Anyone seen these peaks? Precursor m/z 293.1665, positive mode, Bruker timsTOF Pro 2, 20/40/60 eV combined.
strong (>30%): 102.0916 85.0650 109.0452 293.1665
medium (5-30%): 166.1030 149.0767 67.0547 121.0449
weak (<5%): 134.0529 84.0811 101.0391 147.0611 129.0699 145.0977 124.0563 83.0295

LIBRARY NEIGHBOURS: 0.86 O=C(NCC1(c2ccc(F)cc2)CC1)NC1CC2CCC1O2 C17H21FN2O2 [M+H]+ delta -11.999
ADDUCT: [M+H]+
CANDIDATE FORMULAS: C18H25ClO (-0.6 ppm), C16H21FN2O2 (+1.8 ppm), C19H20N2O (+5.7 ppm), C13H25FN2O2S (-9.8 ppm); 14 CHNOPSFCl formulas within 10 ppm
FORMULA: C16H21FN2O2
FRAGMENTS: 166.1030 C10H13FN+, 149.0767 C10H10F+, 134.0529 C9H7F+, 121.0449 C8H6F+, 109.0452 C7H6F+, 102.0916 C5H12NO+, 85.0650 C5H9O+, 67.0547 C5H7+
GROUPS: urea, benzene ring, aryl fluoride
SMILES: C1COCC(NC(=O)NCC2(c3cccc(F)c3)CC2)C1
NAME: 3-{[1-(3-fluorophenyl)cyclopropyl]methyl}-1-(oxan-3-yl)urea
